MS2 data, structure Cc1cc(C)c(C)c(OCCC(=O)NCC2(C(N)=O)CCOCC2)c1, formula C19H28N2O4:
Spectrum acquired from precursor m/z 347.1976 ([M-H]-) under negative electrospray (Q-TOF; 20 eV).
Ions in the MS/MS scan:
above 30% of base peak: m/z 135.0818 211.1086
5-30%: m/z 193.0985
below 5%: m/z 128.0718 347.2010
